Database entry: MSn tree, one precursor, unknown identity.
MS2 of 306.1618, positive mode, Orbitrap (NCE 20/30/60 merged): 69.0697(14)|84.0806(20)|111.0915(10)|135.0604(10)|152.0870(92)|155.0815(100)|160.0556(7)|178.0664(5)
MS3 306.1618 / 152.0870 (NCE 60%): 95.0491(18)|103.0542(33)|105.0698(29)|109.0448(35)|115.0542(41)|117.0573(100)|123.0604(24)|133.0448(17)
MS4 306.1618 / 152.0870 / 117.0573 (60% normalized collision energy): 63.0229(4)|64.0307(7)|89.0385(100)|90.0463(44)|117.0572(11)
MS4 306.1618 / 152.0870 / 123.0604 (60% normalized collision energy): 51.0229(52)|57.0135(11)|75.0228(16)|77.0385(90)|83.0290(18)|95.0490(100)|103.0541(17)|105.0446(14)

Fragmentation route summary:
C16H21FN3O2+, minus C7H10N2O2 gives C9H11FN+, minus CH4F gives C8H7N+
C16H21FN3O2+, minus C7H10N2O2 gives C9H11FN+, minus CH3N gives C8H8F+
- Ionized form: [M+H]+
- Determine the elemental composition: C16H20FN3O2
- Inferred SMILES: O=C1NCCCCC1NC(=O)N1CCc2c(F)cccc2C1
